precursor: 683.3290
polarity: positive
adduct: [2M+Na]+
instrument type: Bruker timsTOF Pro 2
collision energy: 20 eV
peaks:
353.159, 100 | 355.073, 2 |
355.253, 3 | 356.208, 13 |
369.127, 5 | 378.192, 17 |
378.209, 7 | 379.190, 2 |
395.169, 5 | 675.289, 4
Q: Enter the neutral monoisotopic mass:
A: 330.1692
Q: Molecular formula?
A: C17H22N4O3
Q: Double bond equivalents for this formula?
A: 9
